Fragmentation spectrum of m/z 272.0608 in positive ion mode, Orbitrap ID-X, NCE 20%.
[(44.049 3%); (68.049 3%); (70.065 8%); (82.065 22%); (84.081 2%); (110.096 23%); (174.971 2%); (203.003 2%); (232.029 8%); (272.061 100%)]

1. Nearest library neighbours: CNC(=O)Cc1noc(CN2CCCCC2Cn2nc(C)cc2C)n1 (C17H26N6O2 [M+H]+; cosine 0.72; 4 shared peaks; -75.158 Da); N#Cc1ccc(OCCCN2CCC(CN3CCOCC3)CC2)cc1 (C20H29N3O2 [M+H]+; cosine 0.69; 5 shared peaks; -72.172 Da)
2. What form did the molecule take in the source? [M+H]+
3. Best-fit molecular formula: C13H15Cl2NO
4. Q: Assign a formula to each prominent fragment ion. 110.096 C7H12N+; 82.065 C5H8N+; 70.065 C4H8N+
5. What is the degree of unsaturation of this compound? 6
6. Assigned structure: C(COc1ccc(Cl)cc1Cl)CN(C)CC#C
7. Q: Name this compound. Clorgiline
